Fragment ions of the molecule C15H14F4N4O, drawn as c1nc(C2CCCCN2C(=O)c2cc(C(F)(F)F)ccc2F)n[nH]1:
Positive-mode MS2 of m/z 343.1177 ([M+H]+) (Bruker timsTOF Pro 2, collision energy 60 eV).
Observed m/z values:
{"ms2": [[82.0404,3],[84.0813,4],[92.0503,2],[96.0562,2],[108.0560,5],[113.0206,3],[120.0561,4],[136.0874,3],[143.0108,3],[163.0169,100],[191.0119,96]]}
